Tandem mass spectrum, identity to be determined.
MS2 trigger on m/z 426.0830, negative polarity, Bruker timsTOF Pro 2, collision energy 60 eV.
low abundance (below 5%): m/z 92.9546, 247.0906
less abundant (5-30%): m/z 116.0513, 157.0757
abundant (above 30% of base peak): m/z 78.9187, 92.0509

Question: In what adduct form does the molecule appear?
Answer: [M-H]-
Question: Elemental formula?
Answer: C21H22BrN3O2
Question: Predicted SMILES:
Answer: c1nn(-c2ccccc2)c(C)c1C(=O)NC(c1ccc(Br)cc1)C(C)CO
